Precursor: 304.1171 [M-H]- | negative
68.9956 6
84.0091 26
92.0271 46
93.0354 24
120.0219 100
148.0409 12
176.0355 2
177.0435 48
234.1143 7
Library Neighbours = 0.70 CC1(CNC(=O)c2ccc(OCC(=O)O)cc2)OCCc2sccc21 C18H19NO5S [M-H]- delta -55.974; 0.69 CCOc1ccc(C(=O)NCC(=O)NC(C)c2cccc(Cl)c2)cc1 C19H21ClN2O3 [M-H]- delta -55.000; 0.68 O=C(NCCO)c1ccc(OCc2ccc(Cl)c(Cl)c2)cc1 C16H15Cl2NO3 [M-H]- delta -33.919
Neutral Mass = 305.1239
Candidate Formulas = C14H18F3NO3 (+1.6 ppm), C12H20F5NS (+2.3 ppm), C9H19N7O3S (-8.6 ppm); 34 CHNOPSFCl formulas within 10 ppm
Formula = C14H18F3NO3
Name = 4-(tert-butoxy)-N-(3,3,3-trifluoro-2-hydroxypropyl)benzamide
Smiles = CC(C)(C)Oc1ccc(C(=O)NCC(O)C(F)(F)F)cc1
Instrument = Bruker timsTOF Pro 2
Collision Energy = 40 eV
Ccs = 172.6
